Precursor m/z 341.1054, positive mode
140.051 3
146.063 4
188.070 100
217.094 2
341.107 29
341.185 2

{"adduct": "[M+H-CH3OH]+", "formula": "C20H21ClN2O3", "groups": "amide, methoxy, benzene ring, aryl chloride", "smiles": "COC(CNC(=O)c1ccc2c(c1)CCN2C(C)=O)c1ccc(Cl)cc1", "instrument": "Bruker timsTOF Pro 2", "collision_energy": "20 eV", "ccs": "195.8"}
